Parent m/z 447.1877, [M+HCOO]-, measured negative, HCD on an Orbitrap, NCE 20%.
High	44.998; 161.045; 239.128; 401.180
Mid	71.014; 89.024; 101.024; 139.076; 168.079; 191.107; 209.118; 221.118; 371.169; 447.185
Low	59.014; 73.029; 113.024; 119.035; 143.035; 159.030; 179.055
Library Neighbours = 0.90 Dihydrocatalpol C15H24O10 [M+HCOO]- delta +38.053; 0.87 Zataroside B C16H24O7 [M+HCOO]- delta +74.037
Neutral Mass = 402.1890
Formula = C19H30O9
Fragments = 401.180 C19H29O9-; 371.169 C18H27O8-; 239.128 C13H19O4-; 221.118 C13H17O3-; 209.118 C12H17O3-; 161.045 C6H9O5-; 71.014 C3H3O2-; 44.998 CHO2-
Class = Fatty Acyls / Fatty acyl glycosides
Smiles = CC(C=CC1(O)C2(C)COC1(C)CC(=O)C2)OC1OC(CO)C(O)C(O)C1O
Name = Spionoside B
Main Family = Capparaceae
